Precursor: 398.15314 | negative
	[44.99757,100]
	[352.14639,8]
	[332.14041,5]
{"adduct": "[M+HCOO]-", "formula": "C17H21F2N3O3", "smiles": "O=C(NC1CC1)C1CCCN(C(=O)c2cccc(OCC(F)F)n2)C1", "instrument": "Orbitrap ID-X", "collision_energy": "NCE 15%"}
